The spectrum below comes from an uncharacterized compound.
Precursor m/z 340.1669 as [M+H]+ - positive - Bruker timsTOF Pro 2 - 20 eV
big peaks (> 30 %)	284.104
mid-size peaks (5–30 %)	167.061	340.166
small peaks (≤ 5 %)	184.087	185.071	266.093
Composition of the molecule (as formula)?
C19H21N3O3
Output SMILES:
CC(C)(C)OC(=O)CCc1nc(Cc2cccc3cccnc23)no1
